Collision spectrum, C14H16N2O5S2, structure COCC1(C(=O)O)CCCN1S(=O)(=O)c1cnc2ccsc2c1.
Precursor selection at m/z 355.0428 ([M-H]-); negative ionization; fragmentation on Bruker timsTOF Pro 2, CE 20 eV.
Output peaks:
|ProductMz|I(rel)|Annotation|
|:-:|:-:|:-:|
|134.0070|127|C7H4NS-|
|197.9684|999|C7H4NO2S2-|
|215.0641|90||
|279.0263|73|C12H11N2O2S2-|
|355.0420|156|C14H15N2O5S2-|
Collision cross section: 175.2
